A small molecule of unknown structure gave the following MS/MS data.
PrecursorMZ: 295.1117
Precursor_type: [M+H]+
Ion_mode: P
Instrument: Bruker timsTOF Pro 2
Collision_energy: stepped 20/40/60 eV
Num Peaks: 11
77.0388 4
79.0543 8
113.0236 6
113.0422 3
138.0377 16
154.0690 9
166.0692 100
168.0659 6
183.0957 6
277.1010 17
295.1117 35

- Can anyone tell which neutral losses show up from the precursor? H2O (water) to 277.1010
- Chemical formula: C14H18N2O3S
- Functional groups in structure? carboxylic acid, amide, thiazole
- Suggested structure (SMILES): O=C(O)C1CC1C(=O)NCCc1nc2c(s1)CCCC2
- Can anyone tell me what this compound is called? 2-{[2-(4,5,6,7-tetrahydro-1,3-benzothiazol-2-yl)ethyl]carbamoyl}cyclopropane-1-carboxylic acid
